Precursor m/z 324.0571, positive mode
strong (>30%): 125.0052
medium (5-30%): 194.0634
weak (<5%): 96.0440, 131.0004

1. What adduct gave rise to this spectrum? [M+H]+
2. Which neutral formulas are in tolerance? C14H14ClN3O2S (+0.9 ppm), C8H18FNO7S2 (-3.2 ppm), C8H15F2NO8S (+3.7 ppm), C13H19Cl2NO2S (-4.7 ppm); 43 CHNOPSFCl formulas within 5 ppm
3. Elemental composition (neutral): C14H14ClN3O2S
4. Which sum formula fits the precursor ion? C14H15ClN3O2S+
5. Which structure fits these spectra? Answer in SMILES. Cc1csc(C(=O)N2CCC(Oc3ncc(Cl)cn3)C2)c1
6. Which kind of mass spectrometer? Orbitrap ID-X
7. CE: NCE 30%
